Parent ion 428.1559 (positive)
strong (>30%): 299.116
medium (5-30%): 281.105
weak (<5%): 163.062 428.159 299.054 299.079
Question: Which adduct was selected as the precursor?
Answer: [M+H]+
Question: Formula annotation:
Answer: C20H21N5O6
Question: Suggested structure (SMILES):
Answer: C(CC(NC(=O)c1ccc(CCc2c[nH]c3[nH]c(N)nc(=O)c23)cc1)C(=O)O)C(=O)O
Question: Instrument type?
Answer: Orbitrap ID-X
Question: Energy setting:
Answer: NCE 20%
